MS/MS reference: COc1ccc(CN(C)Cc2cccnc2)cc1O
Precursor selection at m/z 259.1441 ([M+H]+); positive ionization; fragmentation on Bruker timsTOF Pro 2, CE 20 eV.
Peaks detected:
strong (>30%): 137.0604
medium (5-30%): 94.0658 166.0871
